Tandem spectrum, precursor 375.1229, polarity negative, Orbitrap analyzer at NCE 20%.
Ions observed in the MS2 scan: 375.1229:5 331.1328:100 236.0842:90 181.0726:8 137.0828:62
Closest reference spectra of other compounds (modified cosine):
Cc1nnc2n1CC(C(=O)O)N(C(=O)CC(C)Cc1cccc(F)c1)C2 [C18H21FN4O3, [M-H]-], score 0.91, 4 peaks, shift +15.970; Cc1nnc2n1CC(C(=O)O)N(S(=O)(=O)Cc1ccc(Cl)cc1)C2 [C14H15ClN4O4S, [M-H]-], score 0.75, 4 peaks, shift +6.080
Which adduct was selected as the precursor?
[M-H]-
Which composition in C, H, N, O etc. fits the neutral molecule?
C18H21ClN4O3
Ion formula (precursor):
C18H20ClN4O3-
Parent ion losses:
CO2 (carbon dioxide) to 331.1328
Identify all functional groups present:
carboxylic acid, amide, benzene ring, aryl chloride
Top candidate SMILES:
OC(=O)C1Cn2c(C)nnc2CN1C(=O)CC(C)Cc1ccc(Cl)cc1
What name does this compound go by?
7-[4-(4-chlorophenyl)-3-methylbutanoyl]-3-methyl-5H,6H,7H,8H-[1,2,4]triazolo[4,3-a]pyrazine-6-carboxylic acid
